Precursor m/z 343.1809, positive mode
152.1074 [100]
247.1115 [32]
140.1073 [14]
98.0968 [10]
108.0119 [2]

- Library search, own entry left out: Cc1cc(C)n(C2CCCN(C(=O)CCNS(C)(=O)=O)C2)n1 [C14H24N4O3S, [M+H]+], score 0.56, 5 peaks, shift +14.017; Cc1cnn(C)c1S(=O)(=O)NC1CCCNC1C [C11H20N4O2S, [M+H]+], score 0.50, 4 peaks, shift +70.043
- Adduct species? [M+H]+
- Neutral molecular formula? C15H26N4O3S
- Key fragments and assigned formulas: 247.1115 C10H19N2O3S+, 152.1074 C9H14NO+, 140.1073 C8H14NO+, 98.0968 C6H12N+
- Which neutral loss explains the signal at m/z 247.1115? C5H8N2
- Propose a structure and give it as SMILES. Cc1cc(C)n(CC2CCCCN2C(=O)CCNS(C)(=O)=O)n1
- Which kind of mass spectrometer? Bruker timsTOF Pro 2
- Which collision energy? 40 eV
